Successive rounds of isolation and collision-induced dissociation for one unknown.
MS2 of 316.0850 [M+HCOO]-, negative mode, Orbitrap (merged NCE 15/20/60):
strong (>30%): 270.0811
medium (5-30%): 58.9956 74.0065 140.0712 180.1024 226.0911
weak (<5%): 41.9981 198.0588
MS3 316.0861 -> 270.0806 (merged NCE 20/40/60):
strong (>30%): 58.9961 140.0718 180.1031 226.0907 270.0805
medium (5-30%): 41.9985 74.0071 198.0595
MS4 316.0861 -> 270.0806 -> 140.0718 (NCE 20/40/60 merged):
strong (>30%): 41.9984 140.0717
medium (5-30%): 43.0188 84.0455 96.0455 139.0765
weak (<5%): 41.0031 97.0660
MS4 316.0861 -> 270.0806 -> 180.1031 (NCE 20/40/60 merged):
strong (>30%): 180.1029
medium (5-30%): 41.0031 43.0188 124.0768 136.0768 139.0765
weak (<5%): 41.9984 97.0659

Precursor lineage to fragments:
C13H18NO6S- -(CH2O2)-> C12H16NO4S- -(C5H6O2S)-> C7H10NO2-
C13H18NO6S- -(CH2O2)-> C12H16NO4S- -(C2H2O2S)-> C10H14NO2-
1. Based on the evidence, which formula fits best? C12H17NO4S
2. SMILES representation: O=C(O)C1CC(NC(=O)C2CC3CCC2O3)CS1
